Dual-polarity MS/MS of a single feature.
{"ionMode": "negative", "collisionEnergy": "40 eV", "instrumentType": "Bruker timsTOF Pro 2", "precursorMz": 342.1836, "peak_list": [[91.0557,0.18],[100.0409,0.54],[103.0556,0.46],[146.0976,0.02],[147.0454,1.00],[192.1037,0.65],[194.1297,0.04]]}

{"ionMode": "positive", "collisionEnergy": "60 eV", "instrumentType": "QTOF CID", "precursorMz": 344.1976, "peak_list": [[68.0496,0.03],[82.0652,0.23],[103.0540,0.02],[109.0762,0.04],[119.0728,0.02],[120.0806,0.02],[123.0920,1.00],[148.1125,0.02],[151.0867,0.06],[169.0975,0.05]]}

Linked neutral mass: 343.1909 from 342.1836 as [M-H]-, 343.1903 from 344.1976 as [M+H]+
What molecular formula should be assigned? C19H25N3O3. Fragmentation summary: from the [M-H]- precursor, 192.1037 C11H14NO2-; 147.0454 C9H7O2-; 103.0556 C8H7-; 100.0409 C4H6NO2-; 91.0557 C7H7-. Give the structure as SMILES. CCN(C(=O)Cc1c(C)nn(C)c1C)C(Cc1ccccc1)C(=O)O. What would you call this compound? 2-[N-ethyl-2-(1,3,5-trimethyl-1H-pyrazol-4-yl)acetamido]-3-phenylpropanoic acid.
